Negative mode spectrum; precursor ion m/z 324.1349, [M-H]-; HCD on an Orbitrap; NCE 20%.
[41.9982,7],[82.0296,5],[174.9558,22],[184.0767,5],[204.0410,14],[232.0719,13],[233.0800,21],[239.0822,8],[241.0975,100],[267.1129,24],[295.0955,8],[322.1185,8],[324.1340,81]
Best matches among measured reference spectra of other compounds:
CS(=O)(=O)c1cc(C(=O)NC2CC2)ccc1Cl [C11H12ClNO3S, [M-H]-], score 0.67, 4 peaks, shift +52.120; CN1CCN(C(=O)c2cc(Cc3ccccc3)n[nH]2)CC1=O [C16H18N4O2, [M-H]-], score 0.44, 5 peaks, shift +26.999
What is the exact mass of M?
325.1426
Which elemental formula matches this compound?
C18H19N3O3
Major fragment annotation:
295.0955 C16H13N3O3-; 267.1129 C16H15N2O2-; 241.0975 C14H13N2O2-; 239.0822 C14H11N2O2-; 233.0800 C11H11N3O3-; 232.0719 C11H10N3O3-; 204.0410 C9H6N3O3-; 41.9982 CNO-
Structural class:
Organoheterocyclic compounds > Pyridines and derivatives > Pyridinecarboxylic acids and derivatives
Detected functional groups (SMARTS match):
amide; benzene ring; pyridine
Any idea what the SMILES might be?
CNC(=O)c1cc(C(=O)NC2CC2)cn(Cc2ccccc2)c1=O
